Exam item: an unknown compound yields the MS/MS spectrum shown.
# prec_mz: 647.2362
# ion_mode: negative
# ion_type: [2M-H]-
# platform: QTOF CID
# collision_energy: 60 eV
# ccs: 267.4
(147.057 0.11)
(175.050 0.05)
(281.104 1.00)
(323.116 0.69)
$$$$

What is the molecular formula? C17H16N4O3. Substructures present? amide, benzene ring, imidazole. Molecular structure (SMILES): CC(=O)Nc1ccc(NC(=O)c2ccc3c(c2)[nH]c(=O)n3C)cc1.
